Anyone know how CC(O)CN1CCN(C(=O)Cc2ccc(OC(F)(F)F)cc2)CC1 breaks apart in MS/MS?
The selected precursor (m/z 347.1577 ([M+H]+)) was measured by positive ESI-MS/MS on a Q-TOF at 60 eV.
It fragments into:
>30%: 175.0371 [C8H6F3O+] | 5-30%: 109.0452 68.9947 [CF3+] 98.0967 [C6H12N+] 84.0808 [C5H10N+] 127.1238 [C7H15N2+] 84.0681 [C4H8N2+] | <5%: 70.0653 [C4H8N+]
